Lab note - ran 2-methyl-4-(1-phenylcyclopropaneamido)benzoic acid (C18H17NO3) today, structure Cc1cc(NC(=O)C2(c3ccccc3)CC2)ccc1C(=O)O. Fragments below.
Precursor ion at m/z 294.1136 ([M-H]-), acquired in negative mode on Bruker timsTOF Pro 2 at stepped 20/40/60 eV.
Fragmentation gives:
msms = {294.114: (1.00, "C18H16NO3-"), 250.124: (0.82, "C17H16NO-"), 176.035: (0.07, "C9H6NO3-"), 132.045: (0.08, "C8H6NO-"), 106.066: (0.06, "C7H8N-")}
